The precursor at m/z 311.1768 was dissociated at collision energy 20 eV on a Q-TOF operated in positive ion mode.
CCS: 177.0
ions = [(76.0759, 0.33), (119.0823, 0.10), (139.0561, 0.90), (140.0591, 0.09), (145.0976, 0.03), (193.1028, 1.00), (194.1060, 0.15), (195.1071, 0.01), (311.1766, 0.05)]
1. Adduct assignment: [M+H]+
2. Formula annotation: C16H23FN2O3
3. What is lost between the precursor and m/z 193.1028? C4H10N2O2
4. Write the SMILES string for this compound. CC(CO)NC(=O)NC(C)c1ccc(OCC2CC2)c(F)c1
5. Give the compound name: 1-{1-[4-(cyclopropylmethoxy)-3-fluorophenyl]ethyl}-3-(1-hydroxypropan-2-yl)urea
